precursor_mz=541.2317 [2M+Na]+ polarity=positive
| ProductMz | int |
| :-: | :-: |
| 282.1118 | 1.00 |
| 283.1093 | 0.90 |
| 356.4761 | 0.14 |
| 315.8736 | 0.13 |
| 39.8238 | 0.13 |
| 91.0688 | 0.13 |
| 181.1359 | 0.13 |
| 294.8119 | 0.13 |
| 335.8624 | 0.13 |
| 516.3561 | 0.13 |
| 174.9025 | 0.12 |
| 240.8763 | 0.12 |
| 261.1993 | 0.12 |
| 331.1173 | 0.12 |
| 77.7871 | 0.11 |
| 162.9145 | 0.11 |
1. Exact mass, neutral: 259.1208
2. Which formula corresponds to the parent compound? C15H17NO3
3. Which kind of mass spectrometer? Bruker timsTOF Pro 2
4. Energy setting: 60 eV
5. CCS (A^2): 234.2
